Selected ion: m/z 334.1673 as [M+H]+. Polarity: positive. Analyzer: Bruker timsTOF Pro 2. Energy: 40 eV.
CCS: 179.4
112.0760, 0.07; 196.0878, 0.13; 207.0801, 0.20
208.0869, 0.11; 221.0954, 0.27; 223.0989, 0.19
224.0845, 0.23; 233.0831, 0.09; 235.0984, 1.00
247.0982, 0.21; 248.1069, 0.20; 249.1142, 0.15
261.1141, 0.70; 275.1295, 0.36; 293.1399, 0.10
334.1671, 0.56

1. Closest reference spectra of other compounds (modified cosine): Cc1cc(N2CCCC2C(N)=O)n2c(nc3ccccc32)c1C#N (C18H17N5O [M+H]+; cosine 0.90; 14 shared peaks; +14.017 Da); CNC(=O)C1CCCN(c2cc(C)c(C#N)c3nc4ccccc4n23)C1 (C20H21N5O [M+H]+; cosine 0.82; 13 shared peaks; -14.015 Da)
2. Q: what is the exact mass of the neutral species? 333.1590
3. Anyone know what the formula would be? C19H19N5O
4. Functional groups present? amide, nitrile, benzene ring, pyridine, pyrrolidine, imidazole
5. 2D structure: CNC(=O)C1CCCN1c1cc(C)c(C#N)c2nc3ccccc3n12
